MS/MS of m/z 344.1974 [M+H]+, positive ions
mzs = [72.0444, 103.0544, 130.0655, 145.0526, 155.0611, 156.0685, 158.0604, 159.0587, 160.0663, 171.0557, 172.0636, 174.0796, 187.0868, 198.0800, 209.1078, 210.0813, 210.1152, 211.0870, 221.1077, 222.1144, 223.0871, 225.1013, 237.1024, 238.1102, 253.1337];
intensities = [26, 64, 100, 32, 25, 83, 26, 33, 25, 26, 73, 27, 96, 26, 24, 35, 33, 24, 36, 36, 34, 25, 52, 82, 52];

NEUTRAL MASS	343.1896
FORMULA	C19H25N3O3
SMILES	COc1cccc2c(N3CCCC(O)(CC(=O)N(C)C)C3)nccc12
INSTRUMENT	Bruker timsTOF Pro 2
COLLISION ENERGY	60 eV
CCS	181.0
